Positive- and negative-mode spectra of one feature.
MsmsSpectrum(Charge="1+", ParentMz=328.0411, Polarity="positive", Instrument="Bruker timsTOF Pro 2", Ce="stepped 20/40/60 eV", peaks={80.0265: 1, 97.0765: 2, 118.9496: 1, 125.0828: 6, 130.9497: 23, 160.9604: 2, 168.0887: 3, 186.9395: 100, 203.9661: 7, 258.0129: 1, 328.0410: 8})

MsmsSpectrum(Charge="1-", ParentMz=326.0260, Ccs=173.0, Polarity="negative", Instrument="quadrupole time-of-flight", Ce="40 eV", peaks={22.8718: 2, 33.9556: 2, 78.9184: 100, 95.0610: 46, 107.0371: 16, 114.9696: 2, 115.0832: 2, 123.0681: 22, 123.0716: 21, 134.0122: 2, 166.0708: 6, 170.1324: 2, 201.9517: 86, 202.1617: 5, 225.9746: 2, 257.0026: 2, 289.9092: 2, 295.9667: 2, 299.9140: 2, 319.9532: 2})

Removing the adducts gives 327.0338 from 328.0411 as [M+H]+; 327.0333 from 326.0260 as [M-H]-.
formula	C11H14BrN5O2
fragments	from the [M+H]+ precursor, 203.9661 C6H7BrNO2+, 186.9395 C6H4BrO2+, 168.0887 C6H10N5O+, 130.9497 C4H4Br+, 125.0828 C5H9N4+
smiles	CCCC(NC(=O)c1oc(Br)cc1C)c1nnn[nH]1
